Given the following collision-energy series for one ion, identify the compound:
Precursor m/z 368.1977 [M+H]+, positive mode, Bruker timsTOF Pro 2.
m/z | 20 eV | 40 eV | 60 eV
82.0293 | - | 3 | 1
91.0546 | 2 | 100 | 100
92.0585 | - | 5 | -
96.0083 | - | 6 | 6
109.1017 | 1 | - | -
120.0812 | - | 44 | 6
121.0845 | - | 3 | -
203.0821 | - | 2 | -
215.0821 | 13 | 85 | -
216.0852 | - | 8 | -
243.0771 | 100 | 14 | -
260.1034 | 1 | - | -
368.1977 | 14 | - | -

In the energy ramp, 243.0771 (C13H11N2O3+) starts as the base peak and 91.0546 (C7H7+) ends as it.
{"fragments": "243.0771 C13H11N2O3+, 215.0821 C12H11N2O2+, 120.0812 C8H10N+, 91.0546 C7H7+", "formula": "C21H25N3O3", "smiles": "CC1(C)CN(C(=O)Cn2c(=O)ccn(Cc3ccccc3)c2=O)C1C1CC1"}
